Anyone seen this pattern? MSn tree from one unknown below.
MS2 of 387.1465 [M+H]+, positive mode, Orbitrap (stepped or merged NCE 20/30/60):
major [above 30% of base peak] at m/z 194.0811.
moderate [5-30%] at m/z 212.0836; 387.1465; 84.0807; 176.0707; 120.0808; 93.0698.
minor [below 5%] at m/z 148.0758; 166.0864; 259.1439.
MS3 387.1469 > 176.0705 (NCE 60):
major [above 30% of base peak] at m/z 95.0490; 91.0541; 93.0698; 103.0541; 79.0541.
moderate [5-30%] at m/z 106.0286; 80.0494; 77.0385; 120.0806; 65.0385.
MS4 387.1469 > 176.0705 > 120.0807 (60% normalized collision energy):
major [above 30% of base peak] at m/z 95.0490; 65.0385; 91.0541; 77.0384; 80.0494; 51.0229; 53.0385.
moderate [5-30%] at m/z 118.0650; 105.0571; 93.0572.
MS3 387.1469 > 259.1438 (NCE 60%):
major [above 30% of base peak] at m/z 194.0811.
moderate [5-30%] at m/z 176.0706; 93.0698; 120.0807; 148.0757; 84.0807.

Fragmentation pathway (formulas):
C21H24ClN2O3+ -(C11H14ClNO)-> C10H10NO2+ -(C2O2)-> C8H10N+
C21H24ClN2O3+ -(C6H5ClO)-> C15H19N2O2+
Formula: C21H23ClN2O3
Smiles: O=C(c1cc2c([nH]c1=O)CCCC2)N1CCCC(Oc2ccccc2Cl)C1
